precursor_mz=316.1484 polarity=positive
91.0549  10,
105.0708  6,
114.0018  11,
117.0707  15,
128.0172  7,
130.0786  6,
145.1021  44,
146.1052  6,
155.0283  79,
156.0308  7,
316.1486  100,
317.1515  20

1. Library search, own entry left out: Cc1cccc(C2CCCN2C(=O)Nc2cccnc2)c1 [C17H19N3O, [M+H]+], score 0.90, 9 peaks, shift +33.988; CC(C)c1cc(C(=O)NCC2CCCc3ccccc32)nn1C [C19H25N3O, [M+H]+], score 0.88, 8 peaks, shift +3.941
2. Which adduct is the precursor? [M+H]+
3. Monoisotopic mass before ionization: 315.1405
4. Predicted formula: C17H21N3OS
5. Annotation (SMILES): CNc1snc(C)c1C(=O)NCC1CCCc2ccccc21
6. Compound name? 3-methyl-5-(methylamino)-N-[(1,2,3,4-tetrahydronaphthalen-1-yl)methyl]-1,2-thiazole-4-carboxamide
7. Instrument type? Bruker timsTOF Pro 2
8. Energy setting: stepped 20/40/60 eV
9. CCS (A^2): 174.4
